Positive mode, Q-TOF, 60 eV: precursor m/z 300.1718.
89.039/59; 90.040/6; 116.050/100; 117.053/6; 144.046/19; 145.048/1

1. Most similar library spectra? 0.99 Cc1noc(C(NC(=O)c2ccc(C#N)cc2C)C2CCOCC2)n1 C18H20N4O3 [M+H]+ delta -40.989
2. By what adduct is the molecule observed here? [M+H]+
3. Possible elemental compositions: C10H21N9S (+1.5 ppm), C15H26NO3P (-1.7 ppm), C16H26ClNO2 (-2.3 ppm), C9H23ClFN7O (+2.9 ppm), C17H21N3O2 (+3.8 ppm); 22 CHNOPSFCl formulas within 10 ppm
4. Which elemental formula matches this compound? C17H21N3O2
5. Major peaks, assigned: 144.046 C9H6NO+; 116.050 C8H6N+; 89.039 C7H5+
6. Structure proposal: Cc1cc(C#N)ccc1C(=O)N1CCC(N2CCOCC2)C1
7. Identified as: 3-methyl-4-[3-(morpholin-4-yl)pyrrolidine-1-carbonyl]benzonitrile
